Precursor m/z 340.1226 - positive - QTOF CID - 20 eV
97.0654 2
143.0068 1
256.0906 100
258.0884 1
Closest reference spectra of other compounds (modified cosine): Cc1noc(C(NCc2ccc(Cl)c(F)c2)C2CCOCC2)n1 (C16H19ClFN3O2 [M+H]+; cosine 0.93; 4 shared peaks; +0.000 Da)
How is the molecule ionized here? [M+H]+
Candidate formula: C16H19ClFN3O2
For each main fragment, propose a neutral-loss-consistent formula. 256.0906 C13H16ClFNO+
Structural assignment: Cc1noc(C(NCc2cccc(Cl)c2F)C2CCOCC2)n1
